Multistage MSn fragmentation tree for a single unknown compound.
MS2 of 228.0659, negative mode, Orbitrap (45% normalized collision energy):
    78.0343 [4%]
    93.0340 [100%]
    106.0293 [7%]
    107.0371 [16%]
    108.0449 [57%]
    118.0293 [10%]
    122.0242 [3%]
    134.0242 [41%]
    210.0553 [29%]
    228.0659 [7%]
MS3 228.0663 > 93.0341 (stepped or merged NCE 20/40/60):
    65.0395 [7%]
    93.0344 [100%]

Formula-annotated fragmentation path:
C13H10NO3- -(C7H5NO2)-> C6H5O-
Q: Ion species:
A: [M-H]-
Q: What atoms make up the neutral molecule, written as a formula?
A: C13H11NO3
Q: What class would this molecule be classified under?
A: Anilides
Q: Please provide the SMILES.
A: Oc1ccccc1C(=O)Nc1ccc(O)cc1
Q: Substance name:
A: osalmid
